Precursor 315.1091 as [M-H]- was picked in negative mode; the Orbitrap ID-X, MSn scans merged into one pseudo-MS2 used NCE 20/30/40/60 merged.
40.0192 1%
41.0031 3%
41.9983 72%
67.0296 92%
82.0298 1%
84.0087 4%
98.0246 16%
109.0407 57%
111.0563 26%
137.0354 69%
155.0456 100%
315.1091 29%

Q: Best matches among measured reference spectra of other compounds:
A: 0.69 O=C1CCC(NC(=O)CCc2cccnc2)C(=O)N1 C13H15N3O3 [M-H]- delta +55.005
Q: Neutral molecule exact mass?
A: 316.1172
Q: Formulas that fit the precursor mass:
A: C10H16F4N4O3 (+1.7 ppm), C15H16N4O4 (-2.5 ppm), C9H21ClN4O6 (+4.5 ppm); 24 CHNOPSFCl formulas within 5 ppm
Q: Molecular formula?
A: C15H16N4O4
Q: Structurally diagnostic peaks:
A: 41.9983 = cyanate
Q: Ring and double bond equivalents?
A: 10
Q: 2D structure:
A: O=C(CN1C(=O)CCC1=O)NCC(c1ccco1)n1cccn1
